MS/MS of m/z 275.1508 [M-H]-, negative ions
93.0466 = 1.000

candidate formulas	C14H20N4O2 (-2.0 ppm), C13H24O6 (+2.9 ppm), C14H25FO2S (+7.8 ppm), C13H25ClN2O2 (-8.6 ppm); 11 CHNOPSFCl formulas within 10 ppm
formula	C14H20N4O2
name	1-[2-(2-oxoazepan-1-yl)ethyl]-3-(pyridin-3-yl)urea
smiles	c1cncc(NC(=O)NCCN2CCCCCC2=O)c1
instrument	Bruker timsTOF Pro 2
collision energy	40 eV
ccs	168.7
